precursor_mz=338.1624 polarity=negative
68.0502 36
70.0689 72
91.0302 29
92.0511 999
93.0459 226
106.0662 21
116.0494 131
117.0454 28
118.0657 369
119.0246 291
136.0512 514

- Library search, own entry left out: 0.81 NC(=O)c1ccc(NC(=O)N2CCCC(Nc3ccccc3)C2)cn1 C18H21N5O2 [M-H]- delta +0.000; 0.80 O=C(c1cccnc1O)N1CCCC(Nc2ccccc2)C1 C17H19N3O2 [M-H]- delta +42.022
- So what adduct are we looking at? [M-H]-
- Candidate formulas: C10H23ClFN9O (-0.4 ppm), C18H21N5O2 (+0.4 ppm), C14H27ClFN3O3 (-8.3 ppm); 31 CHNOPSFCl formulas within 10 ppm
- State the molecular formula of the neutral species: C18H21N5O2
- Annotate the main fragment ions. 136.0512 C6H6N3O-, 118.0657 C8H8N-, 92.0511 C6H6N-
- Which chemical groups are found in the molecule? amide, aniline nitrogen, urea, benzene ring, pyridine
- Translate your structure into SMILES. c1nc(C(N)=O)ccc1NC(=O)N1CCCN(c2ccccc2)CC1
- Instrument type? Bruker timsTOF Pro 2
- Which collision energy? 60 eV
- Collision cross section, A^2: 186.4
